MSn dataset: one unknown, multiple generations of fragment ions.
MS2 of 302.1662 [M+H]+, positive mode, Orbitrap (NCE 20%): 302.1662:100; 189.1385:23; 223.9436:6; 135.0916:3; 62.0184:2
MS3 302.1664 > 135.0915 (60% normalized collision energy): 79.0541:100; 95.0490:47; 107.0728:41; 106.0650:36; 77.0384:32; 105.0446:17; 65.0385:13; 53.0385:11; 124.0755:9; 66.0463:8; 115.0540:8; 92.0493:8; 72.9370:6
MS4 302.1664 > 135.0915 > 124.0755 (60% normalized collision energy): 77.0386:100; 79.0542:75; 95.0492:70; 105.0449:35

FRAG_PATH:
C17H21FN3O+ -(C9H10FNO)-> C8H11N2+
1. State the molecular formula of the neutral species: C17H20FN3O
2. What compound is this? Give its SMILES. Cc1cccc(CN2CCC(COc3ccc(F)cn3)C2)n1
3. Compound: 2-[(3-{[(5-fluoropyridin-2-yl)oxy]methyl}pyrrolidin-1-yl)methyl]-6-methylpyridine
